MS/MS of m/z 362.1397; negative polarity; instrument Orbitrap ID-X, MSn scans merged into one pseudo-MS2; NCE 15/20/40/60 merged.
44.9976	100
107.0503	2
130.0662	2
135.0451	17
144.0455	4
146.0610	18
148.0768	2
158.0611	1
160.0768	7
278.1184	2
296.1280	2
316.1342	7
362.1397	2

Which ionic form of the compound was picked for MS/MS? [M+HCOO]-. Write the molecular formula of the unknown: C18H20FNO3. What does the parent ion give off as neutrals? CH2O2 (formic acid from the adduct) to 316.1342. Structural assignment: O=C(CCc1ccccc1F)NCC1(O)CCCc2occc21.
